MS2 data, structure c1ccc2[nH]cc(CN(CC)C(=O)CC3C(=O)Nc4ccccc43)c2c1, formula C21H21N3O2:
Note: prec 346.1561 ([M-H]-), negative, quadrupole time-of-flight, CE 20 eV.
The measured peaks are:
144.0425 8
146.0598 24 C9H8NO-
172.0427 9
217.0969 100 C12H13N2O2-
217.1046 37
Ion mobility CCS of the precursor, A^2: 184.5
